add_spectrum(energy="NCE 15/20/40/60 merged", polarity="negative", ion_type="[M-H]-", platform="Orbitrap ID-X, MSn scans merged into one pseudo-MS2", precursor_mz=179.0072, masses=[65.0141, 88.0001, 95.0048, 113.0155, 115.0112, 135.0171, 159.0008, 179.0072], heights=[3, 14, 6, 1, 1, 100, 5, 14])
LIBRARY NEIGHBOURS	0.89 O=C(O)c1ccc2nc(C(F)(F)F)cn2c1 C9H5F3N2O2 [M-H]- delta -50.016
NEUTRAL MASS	180.0147
FORMULA	C5H3F3N2O2
PRECURSOR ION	C5H2F3N2O2-
SMILES	O=C(O)c1nc[nH]c1C(F)(F)F
